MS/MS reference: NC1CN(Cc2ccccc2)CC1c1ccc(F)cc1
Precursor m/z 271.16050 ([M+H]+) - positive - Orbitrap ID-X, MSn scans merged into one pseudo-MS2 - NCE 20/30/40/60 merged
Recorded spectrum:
65.03848 9
91.05415 100 C7H7+
254.13412 21 C17H17FN+
271.16073 45 C17H20FN2+
